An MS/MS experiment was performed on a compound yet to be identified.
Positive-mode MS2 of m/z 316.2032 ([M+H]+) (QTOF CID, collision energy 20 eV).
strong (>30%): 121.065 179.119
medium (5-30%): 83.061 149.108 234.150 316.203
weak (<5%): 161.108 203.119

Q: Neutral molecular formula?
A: C18H25N3O2
Q: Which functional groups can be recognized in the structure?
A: methoxy; secondary amine; benzene ring; imidazole
Q: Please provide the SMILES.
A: COc1ccc(CNC(c2nccn2C)C2CCOCC2)cc1
